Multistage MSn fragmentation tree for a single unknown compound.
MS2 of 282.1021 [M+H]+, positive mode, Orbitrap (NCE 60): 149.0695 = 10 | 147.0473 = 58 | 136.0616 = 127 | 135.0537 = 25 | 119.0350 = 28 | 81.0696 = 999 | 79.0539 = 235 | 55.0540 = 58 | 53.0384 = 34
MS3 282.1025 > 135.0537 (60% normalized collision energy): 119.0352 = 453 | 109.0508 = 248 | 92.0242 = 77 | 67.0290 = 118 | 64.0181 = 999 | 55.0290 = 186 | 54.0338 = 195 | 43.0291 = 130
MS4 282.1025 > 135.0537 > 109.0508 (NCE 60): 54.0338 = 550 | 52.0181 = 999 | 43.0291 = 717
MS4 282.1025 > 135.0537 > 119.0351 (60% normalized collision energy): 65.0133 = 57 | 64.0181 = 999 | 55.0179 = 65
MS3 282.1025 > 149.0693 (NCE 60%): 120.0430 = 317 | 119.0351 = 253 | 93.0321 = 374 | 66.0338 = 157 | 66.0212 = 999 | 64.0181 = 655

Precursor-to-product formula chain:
C11H16N5O2S+ -(C6H11O2S)-> C5H5N5+ -(CN)-> C4H5N4+
C11H16N5O2S+ -(C6H11O2S)-> C5H5N5+ -(H2N)-> C5H3N4+
C11H16N5O2S+ -(C5H9O2S)-> C6H7N5+
{"formula": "C11H15N5O2S", "smiles": "O=S1(=O)CCC(CNc2ncnc3[nH]ncc23)CC1"}
